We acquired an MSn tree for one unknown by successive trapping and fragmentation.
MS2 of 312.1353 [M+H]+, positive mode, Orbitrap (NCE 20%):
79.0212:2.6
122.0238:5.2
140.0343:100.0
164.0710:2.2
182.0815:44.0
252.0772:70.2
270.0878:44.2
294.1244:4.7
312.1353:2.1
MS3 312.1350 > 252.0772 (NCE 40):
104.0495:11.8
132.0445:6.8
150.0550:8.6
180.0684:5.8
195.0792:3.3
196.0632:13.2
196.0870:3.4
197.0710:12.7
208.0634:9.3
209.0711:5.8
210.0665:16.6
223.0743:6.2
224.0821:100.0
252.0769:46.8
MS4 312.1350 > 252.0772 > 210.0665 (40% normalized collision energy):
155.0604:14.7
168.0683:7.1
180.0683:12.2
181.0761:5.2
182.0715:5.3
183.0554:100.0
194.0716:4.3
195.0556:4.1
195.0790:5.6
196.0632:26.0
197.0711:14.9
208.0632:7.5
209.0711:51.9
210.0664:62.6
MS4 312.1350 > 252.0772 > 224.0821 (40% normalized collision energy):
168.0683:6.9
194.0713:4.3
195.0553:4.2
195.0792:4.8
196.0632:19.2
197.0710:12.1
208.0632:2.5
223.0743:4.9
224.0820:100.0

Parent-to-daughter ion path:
C17H18N3O3+ -(C3H8O)-> C14H10N3O2+ -(C2H2O)-> C12H8N3O+
C17H18N3O3+ -(C3H8O)-> C14H10N3O2+ -(CO)-> C13H10N3O+
Question: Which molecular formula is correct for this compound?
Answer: C17H17N3O3
Question: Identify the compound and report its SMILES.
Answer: CC(C)Oc1ncccc1C(=O)Nc1ccc2c(c1)CC(=O)N2
